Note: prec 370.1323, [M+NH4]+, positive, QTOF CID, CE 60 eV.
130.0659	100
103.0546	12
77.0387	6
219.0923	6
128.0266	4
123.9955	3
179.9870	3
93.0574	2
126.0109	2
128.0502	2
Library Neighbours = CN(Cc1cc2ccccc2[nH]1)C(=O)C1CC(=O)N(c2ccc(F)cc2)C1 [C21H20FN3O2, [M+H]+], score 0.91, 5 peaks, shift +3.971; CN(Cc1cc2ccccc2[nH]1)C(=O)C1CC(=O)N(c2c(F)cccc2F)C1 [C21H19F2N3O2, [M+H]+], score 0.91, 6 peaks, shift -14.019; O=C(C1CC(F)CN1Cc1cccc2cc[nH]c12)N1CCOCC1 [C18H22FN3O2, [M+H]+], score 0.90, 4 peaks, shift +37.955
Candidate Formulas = C13H22ClF4O2P (+0.8 ppm), C12H18ClF5N2O2 (+2.2 ppm), C18H16N4O2S (-2.6 ppm), C18H13F5N2 (-4.0 ppm), C14H25Cl2F3S (-6.1 ppm); 112 CHNOPSFCl formulas within 10 ppm
Formula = C18H16N4O2S
Fragments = 130.0659 C9H8N+, 103.0546 C8H7+, 77.0387 C6H5+
Smiles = COc1cccc2c1N(C(=O)c1cnc(-c3ncccn3)s1)CCC2
Name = 8-methoxy-1-[2-(pyrimidin-2-yl)-1,3-thiazole-5-carbonyl]-1,2,3,4-tetrahydroquinoline
